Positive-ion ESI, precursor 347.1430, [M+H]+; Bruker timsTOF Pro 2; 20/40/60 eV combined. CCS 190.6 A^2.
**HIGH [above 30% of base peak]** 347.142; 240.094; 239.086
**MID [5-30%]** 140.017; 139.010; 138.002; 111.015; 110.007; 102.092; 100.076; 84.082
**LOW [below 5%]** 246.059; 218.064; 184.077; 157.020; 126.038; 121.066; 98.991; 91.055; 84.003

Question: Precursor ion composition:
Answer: C18H23N2O3S+
Question: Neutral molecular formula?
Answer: C18H22N2O3S
Question: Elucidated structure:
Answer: CCC1(O)CN(C(=O)Cc2csc(COc3ccc(C)cc3)n2)C1
